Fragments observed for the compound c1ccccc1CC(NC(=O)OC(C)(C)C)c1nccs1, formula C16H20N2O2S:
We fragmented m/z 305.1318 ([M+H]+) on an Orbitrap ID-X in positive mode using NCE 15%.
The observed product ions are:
Large (>30%): 188.0527 [C11H10NS+] 205.0794 [C11H13N2S+] 249.0691 [C12H13N2O2S+] | Small (<5%): 120.0808 [C8H10N+]
